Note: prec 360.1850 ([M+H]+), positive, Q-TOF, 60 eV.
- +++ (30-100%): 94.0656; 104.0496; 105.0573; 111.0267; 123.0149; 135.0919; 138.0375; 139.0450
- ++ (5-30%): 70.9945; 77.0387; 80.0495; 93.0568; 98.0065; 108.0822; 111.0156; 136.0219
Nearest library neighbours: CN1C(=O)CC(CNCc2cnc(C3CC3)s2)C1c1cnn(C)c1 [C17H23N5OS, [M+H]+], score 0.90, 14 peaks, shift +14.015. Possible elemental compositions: C18H25N5OS (-0.7 ppm), C9H24F2N9O2P (+5.2 ppm), C10H26FN7O4S (+7.3 ppm); 50 CHNOPSFCl formulas within 10 ppm. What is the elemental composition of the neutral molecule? C18H25N5OS. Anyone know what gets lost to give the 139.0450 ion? C11H17N4O. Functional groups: lactam; secondary amine; pyrazole; thiazole. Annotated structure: Cc1c(C2C(CNCc3cnc(C4CC4)s3)CC(=O)N2C)cnn1C.
